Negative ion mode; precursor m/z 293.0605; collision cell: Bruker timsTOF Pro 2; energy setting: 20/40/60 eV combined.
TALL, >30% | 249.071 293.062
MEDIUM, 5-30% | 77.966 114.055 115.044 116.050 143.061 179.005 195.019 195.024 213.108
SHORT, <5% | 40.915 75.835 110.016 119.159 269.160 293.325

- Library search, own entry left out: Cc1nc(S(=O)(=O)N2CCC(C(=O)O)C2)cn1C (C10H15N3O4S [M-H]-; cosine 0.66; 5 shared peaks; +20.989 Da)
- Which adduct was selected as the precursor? [M-H]-
- Monoisotopic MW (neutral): 294.0674
- Identify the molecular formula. C13H14N2O4S
- Precursor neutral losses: CO2 (carbon dioxide) to 249.071
- Proposed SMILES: O=C(O)C1CCN(S(=O)(=O)c2c[nH]c3ccccc23)C1
